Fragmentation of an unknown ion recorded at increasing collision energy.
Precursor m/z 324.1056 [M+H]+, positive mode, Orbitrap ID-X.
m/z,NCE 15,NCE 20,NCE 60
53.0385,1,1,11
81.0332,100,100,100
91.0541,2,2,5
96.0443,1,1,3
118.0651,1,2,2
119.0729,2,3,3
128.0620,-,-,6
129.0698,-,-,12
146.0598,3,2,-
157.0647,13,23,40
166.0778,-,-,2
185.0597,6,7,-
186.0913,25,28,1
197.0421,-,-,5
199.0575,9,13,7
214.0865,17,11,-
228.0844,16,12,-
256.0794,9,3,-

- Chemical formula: C19H17NO2S
- Structure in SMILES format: O=C(NCc1ccco1)C(Sc1ccccc1)c1ccccc1
